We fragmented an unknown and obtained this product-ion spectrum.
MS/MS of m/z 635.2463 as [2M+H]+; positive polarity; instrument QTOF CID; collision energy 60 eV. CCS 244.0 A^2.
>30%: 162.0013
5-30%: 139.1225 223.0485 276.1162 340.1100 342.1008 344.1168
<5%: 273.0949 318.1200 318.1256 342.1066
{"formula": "C16H19N3O2S", "smiles": "C1CN(C(C)=O)CC1CN(C)C(=O)c1ccc2ncsc2c1"}
